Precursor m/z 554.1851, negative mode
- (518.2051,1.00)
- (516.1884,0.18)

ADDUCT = [M+Cl]-
NEUTRAL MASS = 519.2150
FORMULA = C27H30ClN7O2
NAME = Mutant EGFR inhibitor
SMILES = C=CC(=O)Nc1cc(Nc2ncc(Cl)c(-c3c[nH]c4ccccc34)n2)c(OC)cc1N(C)CCN(C)C
INSTRUMENT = Orbitrap ID-X
COLLISION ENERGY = NCE 15
